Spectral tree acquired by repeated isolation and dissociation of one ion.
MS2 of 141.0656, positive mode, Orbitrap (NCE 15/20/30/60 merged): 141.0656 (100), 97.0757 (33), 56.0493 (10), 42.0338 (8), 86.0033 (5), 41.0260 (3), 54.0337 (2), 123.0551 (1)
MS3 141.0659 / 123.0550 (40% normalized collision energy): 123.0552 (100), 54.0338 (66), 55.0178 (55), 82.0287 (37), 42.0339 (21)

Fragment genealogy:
C6H9N2O2+, minus H2O gives C6H7N2O+
ADDUCT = [M+H]+
FORMULA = C6H8N2O2
SMILES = Cc1cc(C(=O)O)n(C)n1
NAME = 1,3-Dimethyl-1H-pyrazole-5-carboxylic acid
